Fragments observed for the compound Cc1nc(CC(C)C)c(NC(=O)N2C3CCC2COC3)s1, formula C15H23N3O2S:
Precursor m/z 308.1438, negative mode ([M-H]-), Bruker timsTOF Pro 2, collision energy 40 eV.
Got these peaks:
m/z (Th) | abundance | assignment
80.0510 | 126 | C5H6N-
84.0455 | 41 | C4H6NO-
98.0074 | 41 | C4H4NS-
110.0615 | 999 | C6H8NO-
112.0761 | 253 | C6H10NO-
125.0173 | 796 | C5H5N2S-
133.0767 | 126 | 
167.0649 | 104 | C8H11N2S-
168.0727 | 517 | C8H12N2S-
265.0904 | 64 | C12H15N3O2S-
308.1452 | 686 | C15H22N3O2S-
CCS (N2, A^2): 177.4
